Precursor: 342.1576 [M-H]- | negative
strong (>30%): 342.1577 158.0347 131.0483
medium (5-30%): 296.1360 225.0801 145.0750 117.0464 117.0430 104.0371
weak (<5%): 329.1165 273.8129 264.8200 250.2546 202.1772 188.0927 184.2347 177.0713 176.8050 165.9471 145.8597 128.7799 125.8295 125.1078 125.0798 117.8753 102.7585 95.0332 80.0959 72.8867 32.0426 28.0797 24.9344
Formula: C17H21N5O3
Groups: carboxylic acid, amide, benzene ring
Name: (1r,4r)-4-{[3-(1-ethyl-1H-1,2,3,4-tetrazol-5-yl)phenyl]carbamoyl}cyclohexane-1-carboxylic acid
Smiles: CCn1nnnc1-c1cccc(NC(=O)C2CCC(C(=O)O)CC2)c1
Instrument: Bruker timsTOF Pro 2
Collision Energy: 20/40/60 eV combined
Ccs: 192.1
